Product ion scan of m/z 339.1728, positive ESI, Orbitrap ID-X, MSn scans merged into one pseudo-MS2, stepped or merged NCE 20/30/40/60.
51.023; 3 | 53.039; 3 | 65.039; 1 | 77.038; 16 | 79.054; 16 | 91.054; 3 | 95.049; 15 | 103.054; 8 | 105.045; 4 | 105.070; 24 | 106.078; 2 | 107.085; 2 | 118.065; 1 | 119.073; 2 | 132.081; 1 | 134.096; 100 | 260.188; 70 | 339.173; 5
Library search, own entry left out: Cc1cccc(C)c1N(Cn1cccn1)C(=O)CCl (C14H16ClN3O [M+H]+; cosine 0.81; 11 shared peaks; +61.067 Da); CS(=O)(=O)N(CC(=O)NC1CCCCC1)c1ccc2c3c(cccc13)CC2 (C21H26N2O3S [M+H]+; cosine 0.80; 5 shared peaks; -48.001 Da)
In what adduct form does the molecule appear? [M+H]+
Which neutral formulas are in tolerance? C15H28FO5P (-0.9 ppm), C18H27O4P (+2.4 ppm), C17H26N2O3S (-2.6 ppm), C17H23FN2O4 (+4.0 ppm); 23 CHNOPSFCl formulas within 5 ppm
Give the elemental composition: C17H26N2O3S
Peak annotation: 260.188 C16H24N2O+, 134.096 C9H12N+, 105.070 C8H9+
Can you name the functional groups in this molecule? amide; aniline nitrogen; sulfonamide; benzene ring
Output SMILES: Cc1cccc(N(CC(=O)N2CCCCCC2)S(C)(=O)=O)c1C
